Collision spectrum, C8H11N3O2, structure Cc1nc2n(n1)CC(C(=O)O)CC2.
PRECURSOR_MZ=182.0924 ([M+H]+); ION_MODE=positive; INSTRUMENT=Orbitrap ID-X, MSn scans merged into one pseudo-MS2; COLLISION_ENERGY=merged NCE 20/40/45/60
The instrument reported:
dominant (>30%): 182.0923 [C8H12N3O2+] 136.0868 [C7H10N3+]. intermediate (5-30%): 110.0711 [C5H8N3+] 138.1024 [C7H12N3+] 95.0602 [C5H7N2+] 164.0818 [C8H10N3O+] 68.0493 96.0443 97.0633 [C4H7N3+] 78.0337 51.0229 [C4H3+] 42.0338. minor (<5%): 54.0337 69.0445 134.0711 [C7H8N3+] 41.0386 [C3H5+] 114.0660 43.0290.
